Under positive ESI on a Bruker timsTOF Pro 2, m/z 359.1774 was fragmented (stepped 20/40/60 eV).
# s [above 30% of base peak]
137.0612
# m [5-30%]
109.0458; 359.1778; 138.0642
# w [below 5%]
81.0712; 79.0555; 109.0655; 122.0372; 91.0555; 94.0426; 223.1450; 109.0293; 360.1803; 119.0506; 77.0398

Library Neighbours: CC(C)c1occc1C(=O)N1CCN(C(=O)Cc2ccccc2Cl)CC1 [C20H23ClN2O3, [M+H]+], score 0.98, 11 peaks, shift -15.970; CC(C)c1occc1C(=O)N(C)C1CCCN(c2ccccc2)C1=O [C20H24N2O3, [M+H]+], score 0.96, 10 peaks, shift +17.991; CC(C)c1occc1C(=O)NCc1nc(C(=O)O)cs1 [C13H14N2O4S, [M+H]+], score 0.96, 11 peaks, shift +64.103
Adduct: [M+H]+
Formula: C20H23FN2O3
Smiles: CC(C)c1occc1C(=O)N1CCN(C(=O)Cc2ccccc2F)CC1
